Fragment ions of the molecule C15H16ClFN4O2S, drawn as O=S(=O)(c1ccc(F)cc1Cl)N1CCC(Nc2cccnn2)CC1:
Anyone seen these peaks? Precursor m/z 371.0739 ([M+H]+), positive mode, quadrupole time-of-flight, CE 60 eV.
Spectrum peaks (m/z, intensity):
strong (>30%): 144.9858 128.9907 [C6H3ClF+]
medium (5-30%): 192.9528 [C6H3ClFO2S+] 156.9971 116.9910 108.9845 [C6H2Cl+] 96.0564
weak (<5%): 112.0317 111.0251 82.0657 [C5H8N+]
Ion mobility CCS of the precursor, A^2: 176.5
